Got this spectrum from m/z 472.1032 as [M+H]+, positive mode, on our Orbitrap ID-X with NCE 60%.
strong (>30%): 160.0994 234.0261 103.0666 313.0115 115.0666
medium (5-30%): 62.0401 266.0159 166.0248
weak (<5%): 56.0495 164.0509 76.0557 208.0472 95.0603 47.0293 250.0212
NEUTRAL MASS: 471.0959
CANDIDATE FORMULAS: C17H19F2N7O3S2 (+0.1 ppm), C13H24F3N3O8S2 (+0.5 ppm), C14H26ClF3N3O5PS (-2.6 ppm), C23H23ClN3O2PS (+4.7 ppm); 184 CHNOPSFCl formulas within 5 ppm
FORMULA: C17H19F2N7O3S2
SMILES: Cc1nc(NC(=O)NCCc2nnn(CCF)n2)sc1-c1ccc(S(C)(=O)=O)c(F)c1
NAME: NVP-QAV-572
